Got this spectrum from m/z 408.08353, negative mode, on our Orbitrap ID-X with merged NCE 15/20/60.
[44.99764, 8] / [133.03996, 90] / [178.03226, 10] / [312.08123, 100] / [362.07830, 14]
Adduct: [M+HCOO]-
Formula: C17H15F2N3O2S
Fragments: 362.07830 C17H14F2N3O2S-, 312.08123 C16H14N3O2S-
Groups: amide, thioether, benzene ring, furan, pyrazole
Name: 2-[(difluoromethyl)sulfanyl]-N-{2-[4-(furan-3-yl)-1H-pyrazol-1-yl]ethyl}benzamide
Smiles: FC(F)Sc1ccccc1C(=O)NCCn1cc(-c2ccoc2)cn1
